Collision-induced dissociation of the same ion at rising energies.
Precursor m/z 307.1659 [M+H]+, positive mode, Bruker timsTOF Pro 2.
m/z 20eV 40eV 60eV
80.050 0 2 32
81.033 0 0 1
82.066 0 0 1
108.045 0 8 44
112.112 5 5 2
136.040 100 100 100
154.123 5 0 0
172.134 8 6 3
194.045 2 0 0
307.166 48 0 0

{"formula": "C16H22N2O4", "smiles": "Cc1ccc(C(=O)OCC(=O)N2CCCCCCC2)c(=O)[nH]1"}
